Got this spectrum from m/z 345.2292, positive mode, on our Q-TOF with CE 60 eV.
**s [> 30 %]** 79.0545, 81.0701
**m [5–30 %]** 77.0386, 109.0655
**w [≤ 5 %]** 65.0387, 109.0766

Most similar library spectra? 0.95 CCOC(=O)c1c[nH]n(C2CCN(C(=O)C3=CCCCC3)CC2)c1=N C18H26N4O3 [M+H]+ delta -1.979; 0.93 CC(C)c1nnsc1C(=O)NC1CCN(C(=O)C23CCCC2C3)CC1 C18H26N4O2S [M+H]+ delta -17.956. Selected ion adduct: [M+H]+. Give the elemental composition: C19H28N4O2. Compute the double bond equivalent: 8. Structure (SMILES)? CCn1cc(CC(=O)NC2CCN(C(=O)C34CCCC3C4)CC2)cn1.
